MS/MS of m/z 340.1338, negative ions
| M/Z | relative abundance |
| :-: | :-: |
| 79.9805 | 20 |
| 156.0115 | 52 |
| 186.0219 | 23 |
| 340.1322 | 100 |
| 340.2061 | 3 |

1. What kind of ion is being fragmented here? [M-H]-
2. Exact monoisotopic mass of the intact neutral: 341.1409
3. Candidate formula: C15H23N3O4S
4. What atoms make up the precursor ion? C15H22N3O4S-
5. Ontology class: Benzene and substituted derivatives / Benzenesulfonamides
6. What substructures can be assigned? amide, methoxy, tertiary amine, sulfonamide, benzene ring, pyrrolidine
7. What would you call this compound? Levosulpiride
8. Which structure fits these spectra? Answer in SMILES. CCN1CCCC1CNC(=O)c1cc(S(N)(=O)=O)ccc1OC
9. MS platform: Orbitrap ID-X
10. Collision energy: NCE 20
